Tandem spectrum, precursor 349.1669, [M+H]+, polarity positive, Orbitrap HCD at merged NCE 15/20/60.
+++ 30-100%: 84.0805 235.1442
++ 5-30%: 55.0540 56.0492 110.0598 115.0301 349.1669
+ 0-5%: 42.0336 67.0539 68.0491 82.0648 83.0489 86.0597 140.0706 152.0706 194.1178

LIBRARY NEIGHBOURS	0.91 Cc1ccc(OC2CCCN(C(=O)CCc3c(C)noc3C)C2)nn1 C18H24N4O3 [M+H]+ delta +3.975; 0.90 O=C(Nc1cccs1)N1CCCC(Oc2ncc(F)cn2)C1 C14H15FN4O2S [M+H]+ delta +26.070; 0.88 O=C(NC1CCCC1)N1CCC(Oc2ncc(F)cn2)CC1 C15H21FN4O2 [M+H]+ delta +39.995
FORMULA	C17H21FN4O3
PRECURSOR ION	C17H22FN4O3+
FRAGMENTS	235.1442 C13H19N2O2+, 115.0301 C4H4FN2O+, 110.0598 C6H8NO+, 84.0805 C5H10N+, 56.0492 C3H6N+
SMILES	Cc1noc(C)c1CCC(=O)N1CCC(Oc2ncc(F)cn2)CC1
